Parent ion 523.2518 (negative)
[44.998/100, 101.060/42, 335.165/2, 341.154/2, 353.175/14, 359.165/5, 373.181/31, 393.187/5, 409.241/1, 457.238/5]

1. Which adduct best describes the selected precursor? [M+HCOO]-
2. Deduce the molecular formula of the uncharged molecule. C27H36F2O5
3. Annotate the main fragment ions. 353.175 C22H25O4-; 101.060 C5H9O2-; 44.998 CHO2-
4. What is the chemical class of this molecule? Pregnane steroids
5. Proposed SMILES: CCCCC(=O)OCC(=O)C1C(C)CC2C3CC(F)C4=CC(=O)C=CC4(C)C3(F)C(O)CC21C
6. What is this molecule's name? diflucortolone valerate
7. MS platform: Orbitrap ID-X
8. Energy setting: NCE 30%
